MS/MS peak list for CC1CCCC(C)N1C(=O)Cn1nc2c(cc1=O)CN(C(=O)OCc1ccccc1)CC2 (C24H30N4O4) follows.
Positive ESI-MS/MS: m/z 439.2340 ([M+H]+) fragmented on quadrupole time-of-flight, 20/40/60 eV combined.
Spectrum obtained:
91.054	183	C7H7+
114.128	999	C7H16N+
120.056	22	C6H6N3+
134.072	429	C7H8N3+
178.061	188	C8H8N3O2+
179.069	473
180.069	70
207.064	860
235.059	761
270.124	68	C15H16N3O2+
298.119	88	C16H16N3O3+
326.114	648	C17H16N3O4+
439.235	261	C24H31N4O4+
CCS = 210.2
